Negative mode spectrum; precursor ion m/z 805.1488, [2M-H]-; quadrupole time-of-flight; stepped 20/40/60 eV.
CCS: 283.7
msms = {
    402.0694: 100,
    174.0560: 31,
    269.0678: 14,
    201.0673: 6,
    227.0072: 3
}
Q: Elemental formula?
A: C17H17N5O3S2
Q: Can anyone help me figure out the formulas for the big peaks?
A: 201.0673 C11H9N2O2-
Q: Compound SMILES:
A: CCCSc1nnc(NC(=O)c2nn(-c3ccc(OC)cc3)ccc2=O)s1
